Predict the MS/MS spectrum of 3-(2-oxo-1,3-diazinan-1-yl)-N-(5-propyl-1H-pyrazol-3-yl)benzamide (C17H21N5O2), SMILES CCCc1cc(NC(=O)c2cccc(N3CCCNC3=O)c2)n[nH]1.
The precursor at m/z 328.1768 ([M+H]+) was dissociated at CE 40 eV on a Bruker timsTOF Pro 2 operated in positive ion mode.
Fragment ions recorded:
mz              Relative [%]    annotation
147.056         49              C8H7N2O+
175.087         53              C10H11N2O+
202.098         2               C11H12N3O+
203.082         69              C11H11N2O2+
253.108         5               C14H13N4O+
281.128         3
310.167         100             C17H20N5O+
CCS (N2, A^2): 180.3
